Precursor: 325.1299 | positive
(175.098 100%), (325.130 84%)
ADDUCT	[M+H]+
FORMULA	C17H16N4O3
FRAGMENTS	175.098 C9H11N4+
RDBE	12
SMILES	COc1ccc(O)c(C(=O)NCc2ccc(-n3ccnc3)nc2)c1
INSTRUMENT	Orbitrap ID-X
COLLISION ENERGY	20% (normalized)
